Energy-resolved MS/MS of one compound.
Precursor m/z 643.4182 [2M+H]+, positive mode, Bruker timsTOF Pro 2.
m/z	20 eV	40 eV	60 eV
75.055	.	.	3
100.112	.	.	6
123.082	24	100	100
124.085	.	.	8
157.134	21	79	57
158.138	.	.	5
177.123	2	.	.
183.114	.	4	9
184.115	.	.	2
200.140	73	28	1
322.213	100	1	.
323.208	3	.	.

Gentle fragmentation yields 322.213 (C17H28N3O3+) as the main ion, while stronger fragmentation makes 123.082 (C8H11O+) the main ion.
Fragments	322.213 C17H28N3O3+, 200.140 C9H18N3O2+, 157.134 C8H17N2O+, 123.082 C8H11O+
Formula	C17H27N3O3
Smiles	Cc1cc(C(C)NC(=O)NCC(=O)NC2CCCCC2)c(C)o1
